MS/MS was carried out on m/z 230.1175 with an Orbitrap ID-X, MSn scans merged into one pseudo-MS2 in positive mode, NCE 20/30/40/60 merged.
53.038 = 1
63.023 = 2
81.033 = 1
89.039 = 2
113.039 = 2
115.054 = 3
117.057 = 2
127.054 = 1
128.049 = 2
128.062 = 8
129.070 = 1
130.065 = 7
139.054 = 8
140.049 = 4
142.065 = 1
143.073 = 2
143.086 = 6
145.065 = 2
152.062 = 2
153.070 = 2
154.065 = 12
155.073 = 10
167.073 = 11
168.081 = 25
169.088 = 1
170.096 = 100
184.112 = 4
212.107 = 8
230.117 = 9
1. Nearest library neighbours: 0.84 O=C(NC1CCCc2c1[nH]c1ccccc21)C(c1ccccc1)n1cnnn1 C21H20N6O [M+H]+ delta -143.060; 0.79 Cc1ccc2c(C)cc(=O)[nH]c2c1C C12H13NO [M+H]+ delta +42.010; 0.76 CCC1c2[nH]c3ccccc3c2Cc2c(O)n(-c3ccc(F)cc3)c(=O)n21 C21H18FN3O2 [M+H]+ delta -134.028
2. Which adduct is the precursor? [M+H]+
3. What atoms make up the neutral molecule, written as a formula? C14H15NO2
4. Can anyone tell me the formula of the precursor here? C14H16NO2+
5. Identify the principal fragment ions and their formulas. 170.096 C12H12N+, 168.081 C12H10N+, 167.073 C12H9N+, 155.073 C11H9N+, 154.065 C11H8N+
6. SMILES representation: O=C(O)CC1CCCc2c1[nH]c1ccccc21
